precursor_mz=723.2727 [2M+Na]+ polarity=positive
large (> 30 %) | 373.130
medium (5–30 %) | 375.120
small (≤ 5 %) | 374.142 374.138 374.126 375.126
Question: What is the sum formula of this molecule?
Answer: C16H22N4O3S
Question: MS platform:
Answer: Bruker timsTOF Pro 2
Question: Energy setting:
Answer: 40 eV
Question: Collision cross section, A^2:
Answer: 253.4
